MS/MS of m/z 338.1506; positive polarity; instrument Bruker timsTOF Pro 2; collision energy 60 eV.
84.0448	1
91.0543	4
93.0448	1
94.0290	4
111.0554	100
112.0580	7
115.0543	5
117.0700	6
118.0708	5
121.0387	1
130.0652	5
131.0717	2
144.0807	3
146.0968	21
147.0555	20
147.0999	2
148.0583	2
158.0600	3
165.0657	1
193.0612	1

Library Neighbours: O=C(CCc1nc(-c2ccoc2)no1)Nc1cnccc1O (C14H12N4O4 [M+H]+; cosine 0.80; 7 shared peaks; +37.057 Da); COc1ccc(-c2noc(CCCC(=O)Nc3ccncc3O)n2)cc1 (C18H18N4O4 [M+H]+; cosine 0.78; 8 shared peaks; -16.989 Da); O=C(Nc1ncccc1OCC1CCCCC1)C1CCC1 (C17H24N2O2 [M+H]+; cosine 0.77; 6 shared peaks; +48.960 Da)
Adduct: [M+H]+
Neutral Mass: 337.1426
Candidate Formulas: C12H24F4NO3P (+1.0 ppm), C19H19N3O3 (+2.0 ppm), C19H19F4N (-6.0 ppm), C12H24FN5OS2 (+8.0 ppm), C17H18F3N3O (+9.3 ppm); 49 CHNOPSFCl formulas within 10 ppm
Formula: C19H19N3O3
Diagnostic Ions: 91.0543 = benzyl/tropylium
Smiles: O=C(Nc1cnccc1O)C1CC(=O)N(c2ccc3c(c2)CCC3)C1
